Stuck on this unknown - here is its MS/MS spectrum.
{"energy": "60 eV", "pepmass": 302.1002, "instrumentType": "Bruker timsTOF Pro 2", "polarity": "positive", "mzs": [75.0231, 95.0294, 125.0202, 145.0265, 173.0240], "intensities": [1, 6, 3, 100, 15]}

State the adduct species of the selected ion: [M+H]+
Anyone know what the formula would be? C14H14F3NO3
Enter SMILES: O=C(O)C1CCCN(C(=O)c2ccc(C(F)(F)F)cc2)C1
